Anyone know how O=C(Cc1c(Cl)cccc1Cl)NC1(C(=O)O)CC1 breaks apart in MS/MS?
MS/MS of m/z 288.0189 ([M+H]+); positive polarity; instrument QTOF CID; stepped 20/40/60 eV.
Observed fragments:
89.0392	3	C7H5+
99.0000	2
102.0554	9	C4H8NO2+
122.9999	10	C7H4Cl+
124.0074	4	C7H5Cl+
158.9767	100	C7H5Cl2+
242.0140	25	C11H10Cl2NO+
270.0087	8	C12H10Cl2NO2+
CCS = 154.6
